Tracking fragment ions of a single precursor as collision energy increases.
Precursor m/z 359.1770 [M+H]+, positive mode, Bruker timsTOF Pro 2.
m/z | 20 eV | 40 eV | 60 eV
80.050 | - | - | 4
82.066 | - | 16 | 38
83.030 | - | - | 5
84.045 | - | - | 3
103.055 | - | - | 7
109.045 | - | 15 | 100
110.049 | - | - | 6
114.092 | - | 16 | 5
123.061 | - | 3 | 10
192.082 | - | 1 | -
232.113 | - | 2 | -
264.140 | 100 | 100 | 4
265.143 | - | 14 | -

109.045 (C7H6F+) becomes the base peak at high energy, while 264.140 (C15H19FNO2+) holds that role at low energy.
Q: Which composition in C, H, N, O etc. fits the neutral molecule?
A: C20H23FN2O3
Q: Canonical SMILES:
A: COC1CC(COc2cccnc2)N(C(=O)CCc2ccc(F)cc2)C1
